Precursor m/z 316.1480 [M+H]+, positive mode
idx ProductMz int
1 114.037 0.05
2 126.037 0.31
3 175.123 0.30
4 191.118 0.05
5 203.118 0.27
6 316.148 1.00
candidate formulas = C17H21N3OS (+0.6 ppm), C12H24F2NO4P (-1.2 ppm), C14H19F6N (-4.6 ppm), C12H21F4N3S (+4.7 ppm); 16 CHNOPSFCl formulas within 5 ppm
formula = C17H21N3OS
fragments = 203.118 C12H15N2O+, 191.118 C11H15N2O+, 175.123 C11H15N2+, 126.037 C6H8NS+, 114.037 C5H8NS+
smiles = Cc1nc(C)c(CN2CCN(Cc3ccccc3)C(=O)C2)s1
instrument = Orbitrap ID-X
collision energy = 20% (normalized)
